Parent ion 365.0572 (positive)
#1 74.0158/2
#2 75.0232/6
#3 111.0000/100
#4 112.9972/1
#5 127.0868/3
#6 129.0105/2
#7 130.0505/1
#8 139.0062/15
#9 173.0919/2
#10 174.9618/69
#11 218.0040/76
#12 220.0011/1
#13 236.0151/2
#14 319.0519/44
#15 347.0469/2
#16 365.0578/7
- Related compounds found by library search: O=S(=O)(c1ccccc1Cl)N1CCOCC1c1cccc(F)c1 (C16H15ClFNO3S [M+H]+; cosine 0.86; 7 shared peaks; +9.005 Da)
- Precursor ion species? [M+H]+
- What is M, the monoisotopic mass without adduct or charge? 364.0496
- Suggest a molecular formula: C13H17ClN2O6S
- Assign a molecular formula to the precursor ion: C13H18ClN2O6S+
- Name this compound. 2-hydroxy-2-methyl-3-[2-(N-methyl-4-chlorobenzenesulfonamido)acetamido]propanoic acid
- Structure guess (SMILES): N(CC(C)(O)C(=O)O)C(=O)CN(C)S(=O)(=O)c1ccc(Cl)cc1
- Which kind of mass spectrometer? Bruker timsTOF Pro 2
- CE: stepped 20/40/60 eV
- CCS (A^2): 179.8
